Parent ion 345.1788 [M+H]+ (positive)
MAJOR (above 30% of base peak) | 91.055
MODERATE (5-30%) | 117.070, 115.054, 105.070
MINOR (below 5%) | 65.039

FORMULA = C17H23F3N2O2
DIAGNOSTIC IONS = 91.055 = benzyl/tropylium
GROUPS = alcohol; urea; benzene ring; trifluoromethyl
SMILES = O=C(NC(CO)Cc1ccccc1)NC1CCCC(C(F)(F)F)C1
INSTRUMENT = Bruker timsTOF Pro 2
COLLISION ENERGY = 60 eV
CCS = 175.2
